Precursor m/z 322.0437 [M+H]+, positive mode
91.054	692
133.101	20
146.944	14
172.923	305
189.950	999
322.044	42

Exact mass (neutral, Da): 321.0364. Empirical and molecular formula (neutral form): C15H16BrNO2. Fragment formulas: 189.950 C5H5BrNO2+; 172.923 C5H2BrO2+; 91.054 C7H7+. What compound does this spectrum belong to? 5-bromo-N-(4-phenylbutan-2-yl)furan-2-carboxamide. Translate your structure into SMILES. CC(CCc1ccccc1)NC(=O)c1ccc(Br)o1. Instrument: Orbitrap ID-X. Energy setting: NCE 30.
